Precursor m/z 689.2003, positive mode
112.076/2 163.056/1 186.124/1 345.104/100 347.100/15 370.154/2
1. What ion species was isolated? [2M+H]+
2. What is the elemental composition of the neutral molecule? C15H21ClN2O3S
3. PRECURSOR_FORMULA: C30H43Cl2N4O6S2+
4. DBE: 6
5. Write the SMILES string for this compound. CC(C)c1ccc(Cl)c(S(=O)(=O)NC2CCC(=O)N(C)C2)c1
6. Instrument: Bruker timsTOF Pro 2
7. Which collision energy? 40 eV
8. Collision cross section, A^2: 248.3
